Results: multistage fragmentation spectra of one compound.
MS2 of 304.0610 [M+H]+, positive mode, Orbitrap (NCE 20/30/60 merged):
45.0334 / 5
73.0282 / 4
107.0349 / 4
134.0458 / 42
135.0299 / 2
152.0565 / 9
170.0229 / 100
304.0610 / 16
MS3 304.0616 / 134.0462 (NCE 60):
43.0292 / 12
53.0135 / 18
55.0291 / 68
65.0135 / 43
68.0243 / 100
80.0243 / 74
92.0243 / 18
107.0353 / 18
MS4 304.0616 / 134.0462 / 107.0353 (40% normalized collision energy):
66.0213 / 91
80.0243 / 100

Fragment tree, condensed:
C10H12ClFN5O3+, minus C5H8ClFO3 gives C5H4N5+, minus CHN gives C4H3N4+
FORMULA	C10H11ClFN5O3
CLASS	Purine 2-deoxyribonucleosides
NAME	Clofarabine
SMILES	n1c(Cl)nc(N)c2ncn(C3OC(CO)C(O)C3F)c12
